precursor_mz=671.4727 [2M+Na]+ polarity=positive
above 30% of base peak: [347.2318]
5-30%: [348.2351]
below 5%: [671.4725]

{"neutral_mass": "324.2413", "formula": "C18H32N2O3", "precursor_ion": "C36H64N4NaO6+", "instrument": "Bruker timsTOF Pro 2", "collision_energy": "stepped 20/40/60 eV", "ccs": "260.8"}
